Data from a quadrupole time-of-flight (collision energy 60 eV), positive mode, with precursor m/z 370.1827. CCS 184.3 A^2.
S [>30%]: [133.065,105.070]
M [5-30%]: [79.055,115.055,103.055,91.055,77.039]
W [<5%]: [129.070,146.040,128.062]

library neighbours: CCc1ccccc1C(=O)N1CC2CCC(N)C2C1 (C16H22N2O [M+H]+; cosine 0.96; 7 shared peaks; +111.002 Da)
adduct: [M+H]+
neutral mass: 369.1740
candidate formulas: C13H26F2N5O3P (+3.5 ppm), C16H32ClNO4S (+3.7 ppm), C22H24FNO3 (+3.8 ppm), C18H23N7S (+5.0 ppm); 56 CHNOPSFCl formulas within 10 ppm
formula: C22H24FNO3
fragments: 133.065 C9H9O+, 115.055 C9H7+, 105.070 C8H9+, 103.055 C8H7+, 77.039 C6H5+
diagnostic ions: 77.039 = phenyl
rdbe: 11
smiles: O=C(CC1OCCc2ccccc21)N(c1cccc(F)c1)C1CCOCC1
